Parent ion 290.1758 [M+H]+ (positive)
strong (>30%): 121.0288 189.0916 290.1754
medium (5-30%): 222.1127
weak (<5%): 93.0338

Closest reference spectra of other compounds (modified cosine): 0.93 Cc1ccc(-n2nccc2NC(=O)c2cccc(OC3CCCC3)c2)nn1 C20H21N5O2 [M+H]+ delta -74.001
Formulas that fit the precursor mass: C10H23N7OS (+0.2 ppm), C17H23NO3 (+2.5 ppm), C15H25F2NS (+3.3 ppm), C12H24ClN5O (+5.5 ppm), C10H20FN7O2 (+7.9 ppm); 11 CHNOPSFCl formulas within 10 ppm
Molecular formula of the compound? C17H23NO3
Compound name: 3-[(3-methylbut-2-en-1-yl)oxy]-N-[(oxolan-3-yl)methyl]benzamide
Q: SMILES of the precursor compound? CC(C)=CCOc1cccc(C(=O)NCC2CCOC2)c1
Which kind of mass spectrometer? Bruker timsTOF Pro 2
CE: 20 eV
Collision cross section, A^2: 177.3
